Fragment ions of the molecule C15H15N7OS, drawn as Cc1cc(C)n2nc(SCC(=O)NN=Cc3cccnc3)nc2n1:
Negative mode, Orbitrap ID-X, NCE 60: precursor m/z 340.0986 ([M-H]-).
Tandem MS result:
66.010 -> 6
105.046 -> 4 [C6H5N2-]
146.060 -> 11 [C7H6N4-]
147.068 -> 100 [C7H7N4-]
161.071 -> 2
162.079 -> 5
178.032 -> 3 [C7H6N4S-]
179.040 -> 8 [C7H7N4S-]
